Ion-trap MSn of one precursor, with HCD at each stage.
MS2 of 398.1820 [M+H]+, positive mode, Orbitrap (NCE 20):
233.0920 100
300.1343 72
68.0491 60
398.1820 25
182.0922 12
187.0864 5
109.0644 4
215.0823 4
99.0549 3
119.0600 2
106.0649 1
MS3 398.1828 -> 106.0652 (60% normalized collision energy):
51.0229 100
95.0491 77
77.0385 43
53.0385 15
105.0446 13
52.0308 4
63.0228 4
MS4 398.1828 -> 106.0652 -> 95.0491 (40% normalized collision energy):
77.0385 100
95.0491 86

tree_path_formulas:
C20H24N5O4+ -(C13H16N4O4)-> C7H8N+
1. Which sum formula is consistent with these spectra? C20H23N5O4
2. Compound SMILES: CCc1nnc(C2CC(O)CN2C(=O)C2=NN(c3cccc(C)c3)C(=O)CC2)o1
